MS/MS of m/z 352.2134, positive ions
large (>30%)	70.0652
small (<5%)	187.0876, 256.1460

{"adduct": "[M+H]+", "neutral_mass": "351.2059", "candidate_formulas": "C20H25N5O (+0.6 ppm), C17H34FNOS2 (-1.3 ppm), C19H30ClN3O (-4.6 ppm); 12 CHNOPSFCl formulas within 5 ppm", "formula": "C20H25N5O", "smiles": "Cc1n[nH]c(C)c1C1CCCN1C(=O)NCCc1c[nH]c2ccccc12", "instrument": "Orbitrap ID-X", "collision_energy": "NCE 20"}
